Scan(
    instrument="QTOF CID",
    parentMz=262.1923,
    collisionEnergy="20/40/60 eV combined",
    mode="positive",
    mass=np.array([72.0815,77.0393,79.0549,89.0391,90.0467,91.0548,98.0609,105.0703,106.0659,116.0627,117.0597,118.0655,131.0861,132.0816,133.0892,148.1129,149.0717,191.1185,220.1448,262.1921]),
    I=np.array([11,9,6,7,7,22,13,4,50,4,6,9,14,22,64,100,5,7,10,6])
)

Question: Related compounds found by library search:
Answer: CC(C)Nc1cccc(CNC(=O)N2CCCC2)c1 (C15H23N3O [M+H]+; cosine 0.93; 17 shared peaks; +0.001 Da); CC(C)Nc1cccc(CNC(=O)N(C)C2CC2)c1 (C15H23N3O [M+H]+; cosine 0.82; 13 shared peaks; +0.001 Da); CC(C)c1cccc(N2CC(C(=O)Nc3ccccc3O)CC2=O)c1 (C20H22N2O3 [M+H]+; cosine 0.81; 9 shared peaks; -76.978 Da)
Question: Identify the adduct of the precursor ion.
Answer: [M+H]+
Question: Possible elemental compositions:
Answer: C12H24FN3O2 (-0.9 ppm), C15H23N3O (+3.5 ppm), C14H28ClNO (-3.5 ppm), C8H20FN9 (+9.4 ppm), C12H27N3OS (-9.4 ppm); 6 CHNOPSFCl formulas within 10 ppm
Question: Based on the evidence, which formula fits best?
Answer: C15H23N3O
Question: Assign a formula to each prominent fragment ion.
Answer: 148.1129 C10H14N+, 133.0892 C9H11N+, 106.0659 C7H8N+
Question: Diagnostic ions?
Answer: 91.0548 = benzyl/tropylium; 77.0393 = phenyl
Question: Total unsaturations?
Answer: 6
Question: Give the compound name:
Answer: 3-methyl-3-(prop-2-en-1-yl)-1-({3-[(propan-2-yl)amino]phenyl}methyl)urea
Question: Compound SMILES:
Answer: C=CCN(C)C(=O)NCc1cccc(NC(C)C)c1
